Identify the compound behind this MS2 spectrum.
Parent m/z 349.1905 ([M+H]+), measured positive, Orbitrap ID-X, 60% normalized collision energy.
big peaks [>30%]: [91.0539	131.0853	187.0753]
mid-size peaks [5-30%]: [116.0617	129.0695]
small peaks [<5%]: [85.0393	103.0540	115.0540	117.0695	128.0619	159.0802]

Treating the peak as [M+H]+ leaves a neutral of 349.1905 - 1.0073 = 348.1832 Da.
Taking C22H24N2O2 from the 20 candidates at 5 ppm (-1.6 ppm error, RDBE 12).
Interpretation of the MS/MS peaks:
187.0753 C12H11O2+, loss of C10H14N2
159.0802 C11H11O+, loss of C11H14N2O
131.0853 C10H11+, loss of C12H14N2O2
129.0695 C10H9+, loss of C12H16N2O2
128.0619 C10H8+, loss of C12H17N2O2
116.0617 C9H8+, loss of C13H17N2O2
115.0540 C9H7+, loss of C13H18N2O2
91.0539 C7H7+, loss of C15H18N2O2; benzyl/tropylium
ID: C1C(N)C(c2ccccc2)CN1C(=O)c1oc2c(C)ccc(C)c2c1C  FORMULA: C22H24N2O2
